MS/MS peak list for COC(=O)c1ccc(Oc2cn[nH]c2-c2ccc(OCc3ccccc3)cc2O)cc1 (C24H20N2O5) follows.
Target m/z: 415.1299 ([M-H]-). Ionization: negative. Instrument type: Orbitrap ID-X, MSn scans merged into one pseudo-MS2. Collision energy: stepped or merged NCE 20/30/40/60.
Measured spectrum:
[50.0033,10] (C3N-) / [90.0346,36] / [134.0240,100] / [189.0295,23] (C9H5N2O3-) / [268.0601,15] / [269.0676,13] / [324.0732,75] (C17H12N2O5-) / [415.1281,15] (C24H19N2O5-).
